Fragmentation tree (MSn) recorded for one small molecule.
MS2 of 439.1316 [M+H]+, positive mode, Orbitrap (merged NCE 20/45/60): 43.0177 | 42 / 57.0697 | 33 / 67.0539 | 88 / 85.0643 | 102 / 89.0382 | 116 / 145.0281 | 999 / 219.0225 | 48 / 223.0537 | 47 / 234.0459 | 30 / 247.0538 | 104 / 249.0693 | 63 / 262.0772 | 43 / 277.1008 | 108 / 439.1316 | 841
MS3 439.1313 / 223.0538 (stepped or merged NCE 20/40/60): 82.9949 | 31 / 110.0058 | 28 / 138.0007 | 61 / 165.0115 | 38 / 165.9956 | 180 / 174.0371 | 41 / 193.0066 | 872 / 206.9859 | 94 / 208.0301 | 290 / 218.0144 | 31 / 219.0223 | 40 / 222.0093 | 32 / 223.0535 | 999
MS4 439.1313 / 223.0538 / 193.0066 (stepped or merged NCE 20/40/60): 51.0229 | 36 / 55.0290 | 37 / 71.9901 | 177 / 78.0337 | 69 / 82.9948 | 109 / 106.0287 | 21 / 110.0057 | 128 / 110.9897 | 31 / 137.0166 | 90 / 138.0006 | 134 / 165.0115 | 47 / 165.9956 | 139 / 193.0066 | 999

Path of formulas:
C23H23N2O5S+, minus C13H12O3 gives C10H11N2O2S+, minus C2H6 gives C8H5N2O2S+
{"formula": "C23H22N2O5S", "smiles": "COc1ccc(OC)c2sc(N(CC3CCCO3)C(=O)c3cc4ccccc4o3)nc12"}
